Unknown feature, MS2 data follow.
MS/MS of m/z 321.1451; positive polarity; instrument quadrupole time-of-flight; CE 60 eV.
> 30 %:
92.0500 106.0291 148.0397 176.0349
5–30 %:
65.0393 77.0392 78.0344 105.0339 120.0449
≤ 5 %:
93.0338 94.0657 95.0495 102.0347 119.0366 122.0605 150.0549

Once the [M+H]+ adduct is accounted for, M = 321.1451 - 1.0073 = 320.1378 Da.
Candidates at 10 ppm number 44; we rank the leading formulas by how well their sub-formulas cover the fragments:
C16H20N2O5 +1.9 ppm, 97%
C15H21N4O2P -7.5 ppm, 76%
C14H17FN6O2 -5.9 ppm, 74%
C14H22F2N2O2S +2.6 ppm, 72%
C10H21N6O4P +5.1 ppm, 52%
C16H20N2O5 accounts for the largest share of fragment intensity and is selected (+1.9 ppm, RDBE 8).
Assign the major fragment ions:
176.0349 C9H6NO3+, loss of C7H15NO2
148.0397 C8H6NO2+, loss of C8H15NO3
120.0449 C7H6NO+, loss of C9H15NO4
106.0291 C6H4NO+, loss of C10H17NO4
105.0339 C7H5O+, loss of C9H16N2O4; benzoyl
92.0500 C6H6N+, loss of C10H15NO5
78.0344 C5H4N+, loss of C11H17NO5
77.0392 C6H5+, loss of C10H16N2O5; phenyl
65.0393 C5H5+, loss of C11H16N2O5
Annotation: c1cc(C(=O)NCC(CC)(CC)C(=O)O)cc2c1NC(=O)CO2, C16H20N2O5
